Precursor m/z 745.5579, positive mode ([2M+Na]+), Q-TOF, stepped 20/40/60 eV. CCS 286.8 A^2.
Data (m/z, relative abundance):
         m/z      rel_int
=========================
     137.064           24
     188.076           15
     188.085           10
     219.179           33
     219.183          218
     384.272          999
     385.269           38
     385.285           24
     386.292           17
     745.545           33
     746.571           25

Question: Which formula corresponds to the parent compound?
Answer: C20H35N5O
Question: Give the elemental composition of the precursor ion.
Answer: C40H70N10NaO2+
Question: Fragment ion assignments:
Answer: 384.272 C20H35N5NaO+; 219.183 C12H24N2Na+
Question: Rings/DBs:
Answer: 6
Question: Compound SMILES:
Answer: CC(C)Cn1cc(NC(=O)N2CCCN(CC3CCCCC3)CC2)cn1
